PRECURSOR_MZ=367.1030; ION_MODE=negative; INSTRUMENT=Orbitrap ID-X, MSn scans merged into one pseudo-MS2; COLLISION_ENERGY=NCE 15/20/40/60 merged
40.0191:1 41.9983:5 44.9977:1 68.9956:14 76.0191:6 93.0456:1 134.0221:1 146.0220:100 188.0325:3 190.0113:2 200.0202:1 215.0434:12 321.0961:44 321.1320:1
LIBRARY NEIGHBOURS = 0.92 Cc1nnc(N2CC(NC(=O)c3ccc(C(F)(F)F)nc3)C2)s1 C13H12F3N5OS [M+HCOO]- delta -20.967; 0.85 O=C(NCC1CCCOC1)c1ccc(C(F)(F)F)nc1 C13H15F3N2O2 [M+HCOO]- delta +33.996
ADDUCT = [M+HCOO]-
CANDIDATE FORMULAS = C11H19ClN4O5 (+1.2 ppm), C9H21ClF2N4O2S (+1.9 ppm), C15H13F3N4O (+2.0 ppm), C12H15ClN8O (-2.9 ppm); 33 CHNOPSFCl formulas within 5 ppm
FORMULA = C15H13F3N4O
SMILES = c1(C(=O)NC2CN(c3ccccn3)C2)ccc(C(F)(F)F)nc1
